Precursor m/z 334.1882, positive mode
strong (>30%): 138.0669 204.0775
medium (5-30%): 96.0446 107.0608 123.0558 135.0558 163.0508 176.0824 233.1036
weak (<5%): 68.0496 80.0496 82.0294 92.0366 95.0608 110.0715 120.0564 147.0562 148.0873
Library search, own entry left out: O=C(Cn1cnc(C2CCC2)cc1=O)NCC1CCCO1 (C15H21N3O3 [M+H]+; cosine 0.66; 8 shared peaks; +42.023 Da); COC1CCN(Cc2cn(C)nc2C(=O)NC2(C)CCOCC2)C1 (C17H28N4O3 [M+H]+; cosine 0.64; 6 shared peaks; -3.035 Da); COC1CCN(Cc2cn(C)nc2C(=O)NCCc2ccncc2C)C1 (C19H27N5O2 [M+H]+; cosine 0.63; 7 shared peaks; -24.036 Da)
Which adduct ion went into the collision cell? [M+H]+
Which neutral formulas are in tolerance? C11H26F3N5OS (-0.3 ppm), C16H23N5O3 (+2.5 ppm), C15H28ClN3O3 (-3.0 ppm), C14H25F2N5S (+3.2 ppm), C10H25F2N5O5 (-4.4 ppm); 23 CHNOPSFCl formulas within 10 ppm
Proposed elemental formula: C16H23N5O3
For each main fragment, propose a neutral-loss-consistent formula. 204.0775 C10H10N3O2+; 138.0669 C6H8N3O+; 135.0558 C7H7N2O+
Name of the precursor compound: 4-[(3-methoxypyrrolidin-1-yl)methyl]-1-methyl-N-[(3-methyl-1,2-oxazol-4-yl)methyl]-1H-pyrazole-3-carboxamide
SMILES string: COC1CCN(Cc2cn(C)nc2C(=O)NCc2conc2C)C1
Instrument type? Bruker timsTOF Pro 2
CE: 40 eV
Collision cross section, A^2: 183.2
